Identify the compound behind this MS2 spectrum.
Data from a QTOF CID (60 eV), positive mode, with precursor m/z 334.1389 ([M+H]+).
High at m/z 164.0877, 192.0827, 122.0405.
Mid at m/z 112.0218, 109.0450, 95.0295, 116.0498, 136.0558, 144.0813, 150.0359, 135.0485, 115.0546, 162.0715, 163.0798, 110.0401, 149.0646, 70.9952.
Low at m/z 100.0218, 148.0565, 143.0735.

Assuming [M+H]+, what neutral mass results? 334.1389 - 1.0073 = 333.1316 Da.
Of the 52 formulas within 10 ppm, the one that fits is C17H20FN3OS (+1.5 ppm, RDBE 9).
Working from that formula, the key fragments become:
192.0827 C11H11FNO+, loss of C6H10N2S
164.0877 C10H11FN+, loss of C7H10N2OS
122.0405 C7H5FN+, loss of C10H16N2OS
112.0218 C5H6NS+, loss of C12H15FN2O
109.0450 C7H6F+, loss of C10H15N3OS; fluorobenzyl
Annotation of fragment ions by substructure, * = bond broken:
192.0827 *C(=O)c1ccc(N2CCCC2)c(F)c1
164.0877 *c1ccc(N2CCCC2)c(F)c1
112.0218 *Cc1cnc(C)s1
Result: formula C17H20FN3OS, SMILES Cc1ncc(CN(C)C(=O)c2ccc(N3CCCC3)c(F)c2)s1
